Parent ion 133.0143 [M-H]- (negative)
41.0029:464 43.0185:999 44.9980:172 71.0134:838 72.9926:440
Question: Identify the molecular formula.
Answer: C4H6O5
Question: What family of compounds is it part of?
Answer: Beta hydroxy acids and derivatives
Question: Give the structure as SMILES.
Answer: O=C(O)CC(O)C(=O)O
Question: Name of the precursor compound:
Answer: malic acid
Question: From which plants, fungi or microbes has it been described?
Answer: Vaccinium macrocarpon, Caenorhabditis elegans, Rheum rhabarbarum, among others
Question: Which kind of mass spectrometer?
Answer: Orbitrap ID-X
Question: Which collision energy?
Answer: 60% (normalized)
